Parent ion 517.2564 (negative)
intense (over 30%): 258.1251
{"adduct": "[2M-H]-", "formula": "C14H17N3O2", "instrument": "Bruker timsTOF Pro 2", "collision_energy": "20 eV", "ccs": "230.8"}
